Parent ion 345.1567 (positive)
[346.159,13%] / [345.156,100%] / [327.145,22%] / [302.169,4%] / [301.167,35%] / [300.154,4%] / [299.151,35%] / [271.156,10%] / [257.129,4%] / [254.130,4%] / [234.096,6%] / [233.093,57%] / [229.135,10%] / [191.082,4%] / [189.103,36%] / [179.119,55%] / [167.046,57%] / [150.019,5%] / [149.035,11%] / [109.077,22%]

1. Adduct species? [M+H]+
2. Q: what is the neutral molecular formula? C17H20N4O4
3. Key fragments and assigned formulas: 233.093 C12H13N2O3+, 179.119 C10H15N2O+, 167.046 C7H7N2O3+
4. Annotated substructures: carboxylic acid, amide, pyridine
5. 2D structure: CC(C)c1nc(C2(NC(=O)c3cc(C(=O)O)ccn3)CCCC2)no1
6. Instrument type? Bruker timsTOF Pro 2
7. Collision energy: 20 eV
8. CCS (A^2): 192.2
